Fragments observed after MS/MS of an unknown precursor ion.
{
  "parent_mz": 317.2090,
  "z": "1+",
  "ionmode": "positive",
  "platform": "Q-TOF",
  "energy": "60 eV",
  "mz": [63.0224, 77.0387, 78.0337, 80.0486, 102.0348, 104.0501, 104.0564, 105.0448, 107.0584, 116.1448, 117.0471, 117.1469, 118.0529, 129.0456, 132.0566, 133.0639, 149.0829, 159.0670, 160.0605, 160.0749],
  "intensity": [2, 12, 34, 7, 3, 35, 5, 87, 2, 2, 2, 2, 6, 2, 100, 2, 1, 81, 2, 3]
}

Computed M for [M+H]+: 317.2090 - 1.0073 = 316.2017
Mass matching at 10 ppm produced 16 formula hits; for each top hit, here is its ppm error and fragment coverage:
C16H24N6O +1.8 ppm, 98%
C13H25FN6O2 -1.8 ppm, 19%
C14H29N4O2P -3.4 ppm, 18%
C15H28N2O5 +6.0 ppm, 24%
C20H28O3 -6.7 ppm, 29%
Under C16H24N6O, m/z 105.0448 reads as C6H5N2+; under C20H28O3 it has no valid formula.
Note: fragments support C16H24N6O best. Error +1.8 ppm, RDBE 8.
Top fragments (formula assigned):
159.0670 C8H7N4+, loss of C8H18N2O
118.0529 C7H6N2+, loss of C9H19N4O
105.0448 C6H5N2+, loss of C10H20N4O
80.0486 C5H6N+, loss of C11H19N5O
78.0337 C5H4N+, loss of C11H21N5O
77.0387 C6H5+, loss of C10H20N6O
Fragmentation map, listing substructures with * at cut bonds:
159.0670 *Cc1cccnc1-n1cncn1
105.0448 *NCc1cccnc1*
80.0486 *c1cccnc1*
78.0337 *c1cccnc1*
Thus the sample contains 3-(2-methylpropyl)-3-(propan-2-yl)-1-{[2-(1H-1,2,4-triazol-1-yl)pyridin-3-yl]methyl}urea (C16H24N6O), drawn as CC(C)CN(C(=O)NCc1cccnc1-n1cncn1)C(C)C.
